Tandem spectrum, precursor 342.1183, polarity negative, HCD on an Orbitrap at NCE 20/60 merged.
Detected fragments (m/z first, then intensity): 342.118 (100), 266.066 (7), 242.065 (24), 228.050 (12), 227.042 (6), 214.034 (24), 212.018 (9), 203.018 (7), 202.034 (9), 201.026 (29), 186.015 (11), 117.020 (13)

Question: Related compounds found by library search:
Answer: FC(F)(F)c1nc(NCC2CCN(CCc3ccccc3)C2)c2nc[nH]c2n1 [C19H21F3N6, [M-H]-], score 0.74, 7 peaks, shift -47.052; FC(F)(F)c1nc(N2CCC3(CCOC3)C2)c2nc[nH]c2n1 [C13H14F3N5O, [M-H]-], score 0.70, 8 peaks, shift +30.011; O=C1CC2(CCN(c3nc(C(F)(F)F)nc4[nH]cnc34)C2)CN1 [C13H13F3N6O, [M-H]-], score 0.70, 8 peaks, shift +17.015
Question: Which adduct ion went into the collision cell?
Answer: [M-H]-
Question: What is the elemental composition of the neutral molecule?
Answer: C14H16F3N5O2
Question: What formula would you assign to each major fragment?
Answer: 266.066 C11H7F3N5-, 242.065 C9H7F3N5-, 228.050 C8H5F3N5-, 214.034 C7H3F3N5-, 212.018 C7HF3N5-, 202.034 C6H3F3N5-, 117.020 C5HN4-
Question: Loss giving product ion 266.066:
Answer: C3H8O2
Question: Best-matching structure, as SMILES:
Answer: FC(F)(F)c1nc(N2CCOC3(CCCOC3)C2)c2[nH]cnc2n1
